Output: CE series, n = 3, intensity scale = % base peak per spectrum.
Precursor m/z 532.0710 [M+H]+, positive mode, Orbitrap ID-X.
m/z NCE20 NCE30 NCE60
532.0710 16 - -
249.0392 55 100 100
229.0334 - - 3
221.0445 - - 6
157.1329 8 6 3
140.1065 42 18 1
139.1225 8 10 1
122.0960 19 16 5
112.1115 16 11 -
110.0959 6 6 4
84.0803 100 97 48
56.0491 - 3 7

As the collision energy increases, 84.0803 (C5H10N+) gives way to 249.0392 (C13H6F3NO+) as the dominant ion.
- MS2 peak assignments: 249.0392 C13H6F3NO+; 140.1065 C8H14NO+; 139.1225 C8H15N2+; 122.0960 C8H12N+; 112.1115 C7H14N+; 84.0803 C5H10N+
- MolecularFormula: C21H21F3IN3O2
- Assigned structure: O=C(c1ccc(F)c(F)c1Nc1ccc(I)cc1F)N1CC(O)(C2CCCCN2)C1
- Library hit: Cobimetinib
